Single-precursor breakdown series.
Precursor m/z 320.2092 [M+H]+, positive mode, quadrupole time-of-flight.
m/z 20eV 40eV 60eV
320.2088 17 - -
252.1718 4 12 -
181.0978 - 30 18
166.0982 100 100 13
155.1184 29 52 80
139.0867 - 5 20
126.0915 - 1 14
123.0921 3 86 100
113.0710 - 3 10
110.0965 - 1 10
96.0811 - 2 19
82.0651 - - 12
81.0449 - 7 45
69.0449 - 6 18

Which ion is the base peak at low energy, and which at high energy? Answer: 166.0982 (C8H12N3O+) and 123.0921 (C7H11N2+), respectively.
Formula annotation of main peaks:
252.1718 C13H22N3O2+; 181.0978 C9H13N2O2+; 166.0982 C8H12N3O+; 155.1184 C8H15N2O+; 139.0867 C7H11N2O+; 126.0915 C7H12NO+; 123.0921 C7H11N2+; 113.0710 C5H9N2O+
Deduce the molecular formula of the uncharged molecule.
C16H25N5O2
Structure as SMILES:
c1ccn(CC(C)CNC(=O)N2CCC3(CC2)CNC(=O)C3)n1
Compound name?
N-[2-methyl-3-(1H-pyrazol-1-yl)propyl]-3-oxo-2,8-diazaspiro[4.5]decane-8-carboxamide
